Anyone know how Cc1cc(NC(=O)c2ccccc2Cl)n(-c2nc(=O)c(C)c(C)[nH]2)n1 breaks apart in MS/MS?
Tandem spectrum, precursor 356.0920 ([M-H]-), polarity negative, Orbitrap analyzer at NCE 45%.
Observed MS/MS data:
m/z 41.998 h 13.6
m/z 121.040 h 3.1
m/z 121.051 h 2.7
m/z 122.035 h 37.6
m/z 139.050 h 100.0
m/z 177.077 h 5.0
m/z 198.066 h 12.1
m/z 234.043 h 19.5
m/z 244.083 h 49.0
m/z 259.038 h 3.7
m/z 356.091 h 16.8
